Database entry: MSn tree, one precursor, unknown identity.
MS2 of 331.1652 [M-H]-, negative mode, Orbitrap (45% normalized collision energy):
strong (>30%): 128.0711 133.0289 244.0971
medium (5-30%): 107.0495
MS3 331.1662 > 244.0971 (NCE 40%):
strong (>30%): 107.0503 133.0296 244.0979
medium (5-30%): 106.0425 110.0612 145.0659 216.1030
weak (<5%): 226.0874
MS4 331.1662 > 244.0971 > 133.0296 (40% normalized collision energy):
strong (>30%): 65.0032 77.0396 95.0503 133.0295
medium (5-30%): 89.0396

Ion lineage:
C18H23N2O4- -(C4H9NO)-> C14H14NO3- -(C6H9NO)-> C8H5O2-
1. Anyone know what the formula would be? C18H24N2O4
2. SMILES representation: O=C(Cc1cccc(O)c1)N1CCC(C(=O)N2CCOCC2)CC1
